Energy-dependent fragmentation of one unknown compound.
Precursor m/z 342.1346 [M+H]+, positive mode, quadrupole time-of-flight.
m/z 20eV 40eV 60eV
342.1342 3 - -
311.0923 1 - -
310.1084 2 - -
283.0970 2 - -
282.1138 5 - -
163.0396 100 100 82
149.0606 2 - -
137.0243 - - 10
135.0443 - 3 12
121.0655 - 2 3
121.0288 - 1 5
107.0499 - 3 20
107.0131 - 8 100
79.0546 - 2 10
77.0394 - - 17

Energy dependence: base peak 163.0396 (C9H7O3+) at low CE -> 107.0131 (C6H3O2+) at high CE.
Fragment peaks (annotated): 163.0396 C9H7O3+; 137.0243 C7H5O3+; 135.0443 C8H7O2+; 107.0499 C7H7O+; 107.0131 C6H3O2+; 79.0546 C6H7+; 77.0394 C6H5+. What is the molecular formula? C19H19NO5. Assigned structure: COC(=O)C(c1ccccc1)N(C)C(=O)c1cccc2c1OCCO2. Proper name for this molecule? methyl 2-[1-(2,3-dihydro-1,4-benzodioxin-5-yl)-N-methylformamido]-2-phenylacetate.
